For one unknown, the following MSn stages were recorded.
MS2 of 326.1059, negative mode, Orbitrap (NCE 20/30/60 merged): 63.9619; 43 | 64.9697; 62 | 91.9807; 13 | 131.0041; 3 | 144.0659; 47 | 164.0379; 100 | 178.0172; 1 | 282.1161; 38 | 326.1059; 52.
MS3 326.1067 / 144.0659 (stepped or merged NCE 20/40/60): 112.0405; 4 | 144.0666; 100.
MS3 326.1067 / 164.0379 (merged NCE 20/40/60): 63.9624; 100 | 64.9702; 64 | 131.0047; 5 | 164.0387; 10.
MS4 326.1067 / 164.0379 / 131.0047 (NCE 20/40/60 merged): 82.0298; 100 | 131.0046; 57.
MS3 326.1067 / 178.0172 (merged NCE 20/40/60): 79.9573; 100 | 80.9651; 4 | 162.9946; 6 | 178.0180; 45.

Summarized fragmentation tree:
C15H20NO5S-, minus C9H10O2S gives C6H10NO3-
C15H20NO5S-, minus C10H10O2 gives C5H10NO3S-, minus CH5O gives C4H5NO2S-
C15H20NO5S-, minus C10H12O gives C5H8NO4S-
{"adduct": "[M-H]-", "formula": "C15H21NO5S", "smiles": "COC1(C(=O)O)CCN(S(=O)(=O)Cc2c(C)cccc2C)C1"}
